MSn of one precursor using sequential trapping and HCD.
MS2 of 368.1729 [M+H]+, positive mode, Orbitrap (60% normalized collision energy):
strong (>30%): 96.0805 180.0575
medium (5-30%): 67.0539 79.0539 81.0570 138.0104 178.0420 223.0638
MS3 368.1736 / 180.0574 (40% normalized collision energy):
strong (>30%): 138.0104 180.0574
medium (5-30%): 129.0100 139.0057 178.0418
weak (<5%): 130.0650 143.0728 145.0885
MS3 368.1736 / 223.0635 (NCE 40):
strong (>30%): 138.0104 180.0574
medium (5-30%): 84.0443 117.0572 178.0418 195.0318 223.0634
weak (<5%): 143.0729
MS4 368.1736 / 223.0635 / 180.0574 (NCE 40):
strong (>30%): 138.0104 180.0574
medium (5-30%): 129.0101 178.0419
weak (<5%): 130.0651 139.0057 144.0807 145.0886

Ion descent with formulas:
C18H27ClN3O3+, minus C8H16N2O3 gives C10H11ClN+
C18H27ClN3O3+, minus C7H15NO2 gives C11H12ClN2O+, minus CHNO gives C10H11ClN+
So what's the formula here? C18H26ClN3O3. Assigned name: N-[1-(3-chlorophenyl)pyrrolidin-3-yl]-4-hydroxy-4-(methoxymethyl)piperidine-1-carboxamide. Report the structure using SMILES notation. C1CC(O)(COC)CCN1C(=O)NC1CCN(c2cccc(Cl)c2)C1.
